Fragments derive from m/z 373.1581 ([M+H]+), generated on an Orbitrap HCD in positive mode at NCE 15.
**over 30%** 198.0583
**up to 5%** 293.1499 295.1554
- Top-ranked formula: C20H24N2O3S
- Give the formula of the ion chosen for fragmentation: C20H25N2O3S+
- Deduced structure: CC(CCc1ccccc1)NC(=O)N1CCS(=O)(=O)c2ccccc2C1
